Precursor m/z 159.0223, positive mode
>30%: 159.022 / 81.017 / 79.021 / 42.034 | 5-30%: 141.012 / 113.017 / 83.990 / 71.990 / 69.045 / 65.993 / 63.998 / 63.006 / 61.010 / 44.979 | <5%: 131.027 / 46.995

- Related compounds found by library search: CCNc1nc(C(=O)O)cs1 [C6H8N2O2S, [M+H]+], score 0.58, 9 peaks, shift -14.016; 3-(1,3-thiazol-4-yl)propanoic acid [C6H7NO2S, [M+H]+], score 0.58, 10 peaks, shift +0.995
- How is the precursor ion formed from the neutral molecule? [M+H]+
- Molecular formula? C5H6N2O2S
- Which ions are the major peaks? 141.012 C5H5N2OS+, 131.027 C4H7N2OS+, 113.017 C4H5N2S+, 83.990 C3H2NS+
- Output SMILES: CNc1nc(C(=O)O)cs1
- Instrument: Orbitrap ID-X
- Energy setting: merged NCE 20/45
